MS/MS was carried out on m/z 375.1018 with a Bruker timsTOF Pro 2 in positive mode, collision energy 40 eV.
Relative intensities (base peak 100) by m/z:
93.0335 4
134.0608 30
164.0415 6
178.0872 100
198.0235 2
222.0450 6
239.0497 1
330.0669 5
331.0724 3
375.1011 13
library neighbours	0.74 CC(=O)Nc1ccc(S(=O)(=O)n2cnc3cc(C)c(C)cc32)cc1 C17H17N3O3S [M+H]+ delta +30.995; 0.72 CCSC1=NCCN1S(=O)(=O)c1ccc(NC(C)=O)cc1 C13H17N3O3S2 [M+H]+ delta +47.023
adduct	[M+H]+
formula	C18H18N2O5S
fragments	330.0669 C16H14N2O4S+; 164.0415 C8H8N2S+; 93.0335 C6H5O+
smiles	COC(=O)c1sc2nc(C)nc(Oc3ccc(OCCO)cc3)c2c1C
